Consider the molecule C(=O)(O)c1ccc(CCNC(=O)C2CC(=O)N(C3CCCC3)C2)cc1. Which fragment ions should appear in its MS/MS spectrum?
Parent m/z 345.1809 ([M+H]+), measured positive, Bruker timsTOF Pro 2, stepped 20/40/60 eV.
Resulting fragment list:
> [345.1817,5] "C19H25N2O4+"
> [327.1710,100] "C19H23N2O3+"
> [259.1084,8] "C14H15N2O3+"
> [131.0498,65] "C9H7O+"
> [105.0704,3] "C8H9+"
> [103.0546,22] "C8H7+"
> [98.0971,9] "C6H12N+"
> [96.0813,10] "C6H10N+"
> [77.0391,6] "C6H5+"
